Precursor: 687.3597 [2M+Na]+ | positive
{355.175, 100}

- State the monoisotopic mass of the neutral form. 332.1848
- Identify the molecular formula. C17H24N4O3
- Instrument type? Bruker timsTOF Pro 2
- CE: stepped 20/40/60 eV
- Collision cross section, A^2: 248.2
